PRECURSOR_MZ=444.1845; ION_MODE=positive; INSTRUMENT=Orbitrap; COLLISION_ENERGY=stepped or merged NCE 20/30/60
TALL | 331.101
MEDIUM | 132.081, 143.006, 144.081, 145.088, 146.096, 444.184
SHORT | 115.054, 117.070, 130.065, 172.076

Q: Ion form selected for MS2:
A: [M+H]+
Q: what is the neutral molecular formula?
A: C24H27ClFN3O2
Q: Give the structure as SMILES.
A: c1cc(F)cc(Cl)c1CNC(=O)CN1CCc2ccccc2C1C(=O)N1CCCCC1
Q: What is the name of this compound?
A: N-[(2-CHLORO-4-FLUOROPHENYL)METHYL]-2-[1-(PIPERIDINE-1-CARBONYL)-1,2,3,4-TETRAHYDROISOQUINOLIN-2-YL]ACETAMIDE
